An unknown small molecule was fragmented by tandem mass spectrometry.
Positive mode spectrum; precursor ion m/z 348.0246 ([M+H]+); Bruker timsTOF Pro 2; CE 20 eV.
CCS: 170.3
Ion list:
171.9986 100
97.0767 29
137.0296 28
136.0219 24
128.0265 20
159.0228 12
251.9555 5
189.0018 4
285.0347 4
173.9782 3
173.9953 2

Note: [M+H]+ assumed; M = 348.0246 - 1.0073 = 347.0173 Da.
Mass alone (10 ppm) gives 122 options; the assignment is C12H14ClN3O3S2, error +2.3 ppm, RDBE 7.
Main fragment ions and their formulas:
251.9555 C7H7ClNO3S2+, loss of C5H8N2
171.9986 C7H7ClNS+, loss of C5H8N2O3S
159.0228 C5H7N2O2S+, loss of C7H8ClNOS
137.0296 C7H7NS+, loss of C5H8ClN2O3S
136.0219 C7H6NS+, loss of C5H9ClN2O3S
128.0265 C6H7ClN+, loss of C6H8N2O3S2
97.0767 C5H9N2+, loss of C7H6ClNO3S2
Bond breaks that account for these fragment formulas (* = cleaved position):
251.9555 *S(=O)(=O)Nc1cccc(Cl)c1S(C)=O
159.0228 *S(=O)(=O)c1cnn(CC)c1
128.0265 *Nc1cccc(Cl)c1*
97.0767 *c1cnn(CC)c1
Match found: C12H14ClN3O3S2 / CCn1cc(S(=O)(=O)Nc2cccc(Cl)c2S(C)=O)cn1
Stereochemistry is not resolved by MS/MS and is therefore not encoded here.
